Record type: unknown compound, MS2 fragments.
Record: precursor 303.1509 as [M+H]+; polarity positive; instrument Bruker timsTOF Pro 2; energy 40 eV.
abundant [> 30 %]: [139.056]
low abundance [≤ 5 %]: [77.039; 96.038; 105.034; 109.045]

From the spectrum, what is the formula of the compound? C17H19FN2O2
Top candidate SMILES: COc1ccc(CN2CCC(Oc3ccncc3)C2)cc1F
